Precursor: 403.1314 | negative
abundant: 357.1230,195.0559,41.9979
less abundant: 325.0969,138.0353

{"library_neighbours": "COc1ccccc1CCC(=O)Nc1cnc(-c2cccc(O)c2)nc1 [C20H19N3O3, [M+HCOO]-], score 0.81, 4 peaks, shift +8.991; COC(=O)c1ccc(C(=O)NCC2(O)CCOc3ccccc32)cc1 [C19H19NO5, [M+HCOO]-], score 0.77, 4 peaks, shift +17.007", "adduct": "[M+HCOO]-", "neutral_mass": "358.1329", "candidate_formulas": "C19H19FN2O4 (+0.9 ppm), C12H27N2O6PS (+1.3 ppm), C12H25ClFN4O3P (-1.4 ppm), C7H19F5N8OS (+2.6 ppm), C11H18N8O6 (-4.8 ppm); 45 CHNOPSFCl formulas within 5 ppm", "formula": "C19H19FN2O4", "fragments": "41.9979 CNO-", "smiles": "COC(=O)C(Cc1ccccc1)NC(=O)CNC(=O)c1ccc(F)cc1", "instrument": "Orbitrap ID-X", "collision_energy": "stepped or merged NCE 15/20/60"}
